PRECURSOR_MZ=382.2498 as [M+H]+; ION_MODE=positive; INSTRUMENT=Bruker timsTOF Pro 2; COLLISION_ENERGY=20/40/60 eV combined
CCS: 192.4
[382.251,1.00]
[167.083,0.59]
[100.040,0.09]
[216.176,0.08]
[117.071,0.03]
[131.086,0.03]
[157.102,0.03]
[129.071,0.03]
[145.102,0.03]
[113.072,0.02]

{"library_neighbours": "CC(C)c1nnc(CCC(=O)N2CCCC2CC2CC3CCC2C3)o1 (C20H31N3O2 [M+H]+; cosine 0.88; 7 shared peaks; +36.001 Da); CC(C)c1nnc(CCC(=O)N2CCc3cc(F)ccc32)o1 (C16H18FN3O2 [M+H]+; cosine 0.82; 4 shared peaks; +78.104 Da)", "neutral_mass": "381.2416", "candidate_formulas": "C17H37Cl2N5 (-0.2 ppm), C20H32FN3O3 (-0.6 ppm), C23H31N3O2 (+2.4 ppm), C18H31F4N3O (+5.8 ppm), C17H36FN3O3S (-9.5 ppm); 34 CHNOPSFCl formulas within 10 ppm", "formula": "C23H31N3O2", "groups": "amide; benzene ring; piperidine", "smiles": "CC(C)c1nnc(CCC(=O)N2CCCC3(CCCCc4ccccc43)C2)o1"}
